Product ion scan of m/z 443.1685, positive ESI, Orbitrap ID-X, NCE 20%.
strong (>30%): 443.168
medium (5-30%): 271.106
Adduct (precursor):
[M+H]+
Candidate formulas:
C23H21F3N4O2 (-1.0 ppm), C18H31ClO10 (+1.5 ppm), C15H23ClF4N8O (-1.6 ppm), C16H30N2O10S (-2.0 ppm), C20H30N2O5S2 (+3.6 ppm); 113 CHNOPSFCl formulas within 5 ppm
Predicted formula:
C23H21F3N4O2
Which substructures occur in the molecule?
amide; benzene ring; pyridine; piperidine; trifluoromethyl
What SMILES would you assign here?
O=C(c1ccc(C(F)(F)F)nc1)N1CCC(Cn2nc(-c3ccccc3)ccc2=O)CC1
